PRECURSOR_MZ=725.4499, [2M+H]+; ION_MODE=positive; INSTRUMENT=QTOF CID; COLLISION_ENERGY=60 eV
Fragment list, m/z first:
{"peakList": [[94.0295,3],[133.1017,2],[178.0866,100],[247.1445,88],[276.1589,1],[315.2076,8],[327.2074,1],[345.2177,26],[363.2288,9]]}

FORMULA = C20H30N2O4
FRAGMENTS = 345.2177 C20H29N2O3+; 247.1445 C14H19N2O2+; 178.0866 C10H12NO2+
NAME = 4-[2-(4-hydroxy-4-methyloxan-3-yl)pyrrolidine-1-carbonyl]-6-(2-methylpropyl)pyridin-2-ol
SMILES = CC(C)Cc1cc(C(=O)N2CCCC2C2COCCC2(C)O)cc(O)n1
